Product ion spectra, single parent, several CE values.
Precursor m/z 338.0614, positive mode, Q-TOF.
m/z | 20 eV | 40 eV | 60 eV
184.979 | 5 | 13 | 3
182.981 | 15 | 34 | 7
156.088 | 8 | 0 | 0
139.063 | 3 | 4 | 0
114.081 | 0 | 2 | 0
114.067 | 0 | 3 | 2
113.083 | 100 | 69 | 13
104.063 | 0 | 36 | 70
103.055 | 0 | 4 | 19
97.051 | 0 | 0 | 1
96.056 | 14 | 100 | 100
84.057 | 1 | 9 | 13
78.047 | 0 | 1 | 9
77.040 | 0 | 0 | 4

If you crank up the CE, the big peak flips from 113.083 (C4H9N4+) to 96.056 (C4H6N3+).
PRECURSOR_TYPE: [M+H]+
What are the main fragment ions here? 182.981 C8H8Br+, 113.083 C4H9N4+, 104.063 C8H8+, 103.055 C8H7+, 96.056 C4H6N3+, 84.057 C3H6N3+
Neutral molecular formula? C13H16BrN5O
Report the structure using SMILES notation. c1(C)nc(CNC(=O)NC(C)c2ccc(Br)cc2)n[nH]1
